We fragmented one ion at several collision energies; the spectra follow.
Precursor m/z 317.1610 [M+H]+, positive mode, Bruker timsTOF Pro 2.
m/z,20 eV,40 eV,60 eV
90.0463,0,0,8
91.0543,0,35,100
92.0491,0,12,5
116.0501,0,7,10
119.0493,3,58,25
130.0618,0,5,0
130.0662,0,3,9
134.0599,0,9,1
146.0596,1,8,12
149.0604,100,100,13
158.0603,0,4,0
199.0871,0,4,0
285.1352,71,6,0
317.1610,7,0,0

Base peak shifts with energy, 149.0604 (C9H9O2+) first, then 91.0543 (C7H7+) at the top of the ramp.
- Peak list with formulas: 285.1352 C15H17N4O2+, 149.0604 C9H9O2+, 146.0596 C9H8NO+, 119.0493 C8H7O+, 116.0501 C8H6N+, 92.0491 C6H6N+, 91.0543 C7H7+
- MolecularFormula: C16H20N4O3
- Give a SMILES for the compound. COCc1ccccc1C(=O)N1CC(OC)C(c2c[nH]nn2)C1
- Proposed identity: 4-[(3S,4S)-4-methoxy-1-[2-(methoxymethyl)benzoyl]pyrrolidin-3-yl]-1H-1,2,3-triazole
